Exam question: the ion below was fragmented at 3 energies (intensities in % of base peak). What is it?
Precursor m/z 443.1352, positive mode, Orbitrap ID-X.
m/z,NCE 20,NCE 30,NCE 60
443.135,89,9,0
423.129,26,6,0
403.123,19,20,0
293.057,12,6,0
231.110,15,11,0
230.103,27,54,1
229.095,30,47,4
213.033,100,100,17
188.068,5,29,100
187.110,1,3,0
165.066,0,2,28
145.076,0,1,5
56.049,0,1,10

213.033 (C8H9N2O3S+) dominates at low energy and 188.068 (C9H9F3N+) at high energy.
{"adduct": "[M+H]+", "fragments": "423.129 C19H21F2N4O3S+; 403.123 C19H20FN4O3S+; 293.057 C11H12F3N2O2S+; 231.110 C11H14F3N2+; 229.095 C11H12F3N2+; 213.033 C8H9N2O3S+; 188.068 C9H9F3N+", "formula": "C19H21F3N4O3S", "smiles": "FC(F)(F)c1cccc(N2CCN(S(=O)(=O)c3cc4n(c3)CCCNC4=O)CC2)c1", "name": "8-({4-[3-(TRIFLUOROMETHYL)PHENYL]PIPERAZIN-1-YL}SULFONYL)-1H,2H,3H,4H,5H-PYRROLO[1,2-A][1,4]DIAZEPIN-1-ONE"}
